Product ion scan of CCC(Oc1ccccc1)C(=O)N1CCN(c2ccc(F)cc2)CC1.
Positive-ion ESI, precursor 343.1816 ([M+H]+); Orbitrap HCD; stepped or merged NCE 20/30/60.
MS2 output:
(95.0487,16) = C6H7O+,(107.0488,65) = C7H7O+,(135.0802,100) = C9H11O+,(138.0710,22) = C8H9FN+,(181.1135,26) = C10H14FN2+,(207.0929,18) = C11H12FN2O+,(221.1450,32) = C13H18FN2+,(343.1812,77) = C20H24FN2O2+
